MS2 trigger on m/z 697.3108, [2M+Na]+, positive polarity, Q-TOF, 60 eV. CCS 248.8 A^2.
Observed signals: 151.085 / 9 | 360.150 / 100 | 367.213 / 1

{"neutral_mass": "337.1602", "formula": "C17H21F2N3O2", "rdbe": "8", "groups": "amide; urea; benzene ring; pyrrolidine; aryl fluoride", "smiles": "CNC(=O)C1CCCN1C(=O)NC(c1cc(F)ccc1F)C1CC1"}
